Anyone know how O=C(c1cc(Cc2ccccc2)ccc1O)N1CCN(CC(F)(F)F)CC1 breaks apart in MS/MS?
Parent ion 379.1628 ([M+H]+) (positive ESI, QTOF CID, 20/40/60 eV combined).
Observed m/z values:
126.0531 4.2 [C4H7F3N+]
153.0703 3.4 [C12H9+]
155.0861 3.1
165.0707 6.8
169.0955 44.0 [C6H12F3N2+]
211.0764 100.0 [C14H11O2+]
379.1638 10.1 [C20H22F3N2O2+]
